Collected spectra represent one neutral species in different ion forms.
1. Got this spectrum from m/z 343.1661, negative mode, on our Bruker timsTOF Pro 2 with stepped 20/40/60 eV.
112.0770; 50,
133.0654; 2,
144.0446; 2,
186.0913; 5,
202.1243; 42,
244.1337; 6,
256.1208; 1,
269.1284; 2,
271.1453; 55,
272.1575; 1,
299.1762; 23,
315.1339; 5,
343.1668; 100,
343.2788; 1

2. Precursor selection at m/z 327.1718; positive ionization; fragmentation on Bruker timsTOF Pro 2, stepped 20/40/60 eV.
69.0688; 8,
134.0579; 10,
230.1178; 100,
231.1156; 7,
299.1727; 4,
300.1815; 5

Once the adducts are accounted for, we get 344.1734 from 343.1661 as [M-H]-; 344.1751 from 327.1718 as [M+H-H2O]+.
FORMULA	C19H24N2O4
FRAGMENTS	from the [M+H-H2O]+ precursor, 299.1727 C18H23N2O2+; 230.1178 C14H16NO2+; 134.0579 C8H8NO+; 69.0688 C5H9+
SMILES	O=C(NC1(C(=O)O)CCC1)c1ccc(CNC(=O)C2CCCC2)cc1
